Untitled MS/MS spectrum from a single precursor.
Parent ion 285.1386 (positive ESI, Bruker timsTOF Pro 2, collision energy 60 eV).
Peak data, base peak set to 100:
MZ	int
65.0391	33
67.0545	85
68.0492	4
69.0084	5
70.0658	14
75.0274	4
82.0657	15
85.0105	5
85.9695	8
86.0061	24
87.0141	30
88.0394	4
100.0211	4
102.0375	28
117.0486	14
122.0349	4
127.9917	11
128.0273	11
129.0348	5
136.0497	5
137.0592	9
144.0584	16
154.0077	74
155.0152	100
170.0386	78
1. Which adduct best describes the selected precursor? [M+H]+
2. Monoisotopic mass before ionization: 284.1307
3. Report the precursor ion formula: C12H21N4O2S+
4. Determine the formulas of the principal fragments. 170.0386 C6H8N3OS+, 154.0077 C5H4N3OS+, 144.0584 C5H10N3S+, 67.0545 C5H7+, 65.0391 C5H5+
5. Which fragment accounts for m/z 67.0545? C5H7+
6. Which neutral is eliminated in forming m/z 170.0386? C6H13NO
7. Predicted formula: C12H20N4O2S
8. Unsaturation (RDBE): 5
9. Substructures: alcohol, urea
10. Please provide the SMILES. CC(C)c1nsc(NC(=O)N(C)CC2CC(O)C2)n1
11. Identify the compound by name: 3-methyl-1-[3-(propan-2-yl)-1,2,4-thiadiazol-5-yl]-3-{[(1s,3s)-3-hydroxycyclobutyl]methyl}urea
